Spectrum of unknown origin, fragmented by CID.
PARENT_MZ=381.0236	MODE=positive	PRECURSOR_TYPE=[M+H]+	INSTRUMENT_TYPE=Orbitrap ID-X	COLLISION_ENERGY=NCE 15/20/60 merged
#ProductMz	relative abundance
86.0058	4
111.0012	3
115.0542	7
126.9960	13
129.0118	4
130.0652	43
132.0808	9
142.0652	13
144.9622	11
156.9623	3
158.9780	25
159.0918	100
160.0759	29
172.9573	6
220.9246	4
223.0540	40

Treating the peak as [M+H]+ leaves a neutral of 381.0236 - 1.0073 = 380.0163 Da.
There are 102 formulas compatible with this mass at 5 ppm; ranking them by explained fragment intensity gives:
C13H15ClFN2O4PS +0.1 ppm, 100%
C15H13ClN4O2S2 -1.4 ppm, 100%
C14H13N4O3PS2 -0.9 ppm, 99%
Rather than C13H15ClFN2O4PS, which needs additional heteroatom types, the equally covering C15H13ClN4O2S2 is selected (-1.4 ppm, RDBE 11).
Top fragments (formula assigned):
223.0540 C10H11N2O2S+, loss of C5H3ClN2S
159.0918 C10H11N2+, loss of C5H3ClN2O2S2
158.9780 C5H4ClN2S+, loss of C10H10N2O2S
142.0652 C10H8N+, loss of C5H6ClN3O2S2
132.0808 C9H10N+, loss of C6H4ClN3O2S2
130.0652 C9H8N+, loss of C6H6ClN3O2S2; indolylmethyl (quinolinium)
115.0542 C9H7+, loss of C6H7ClN4O2S2
For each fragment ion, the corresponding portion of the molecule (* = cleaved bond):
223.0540 *S(=O)(=O)n1cc(CCN)c2ccccc21
159.0918 *n1cc(CCN)c2ccccc21
158.9780 *c1c(Cl)nc2sccn12
142.0652 *CCc1cn(*)c2ccccc12
Confirmed: NCCc1cn(S(=O)(=O)c2c(Cl)nc3sccn23)c2ccccc12 (C15H13ClN4O2S2).
